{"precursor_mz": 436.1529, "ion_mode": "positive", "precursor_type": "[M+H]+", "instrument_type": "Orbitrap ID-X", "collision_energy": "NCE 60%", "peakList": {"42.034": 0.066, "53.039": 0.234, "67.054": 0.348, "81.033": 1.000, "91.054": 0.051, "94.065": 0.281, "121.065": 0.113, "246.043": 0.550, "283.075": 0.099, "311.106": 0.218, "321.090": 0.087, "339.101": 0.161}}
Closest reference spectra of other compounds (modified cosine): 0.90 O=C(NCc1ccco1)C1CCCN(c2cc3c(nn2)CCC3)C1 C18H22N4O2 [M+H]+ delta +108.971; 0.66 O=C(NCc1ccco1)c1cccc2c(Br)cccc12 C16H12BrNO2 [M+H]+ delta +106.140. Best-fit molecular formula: C23H22ClN5O2. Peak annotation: 94.065 C6H8N+; 81.033 C5H5O+; 67.054 C5H7+. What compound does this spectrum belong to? 1-[2-(2-CHLOROPHENYL)PYRAZOLO[1,5-A]PYRAZIN-4-YL]-N-[(FURAN-2-YL)METHYL]PIPERIDINE-3-CARBOXAMIDE. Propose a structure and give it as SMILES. O=C(NCc1ccco1)C1CCCN(c2nccn3nc(-c4ccccc4Cl)cc23)C1.
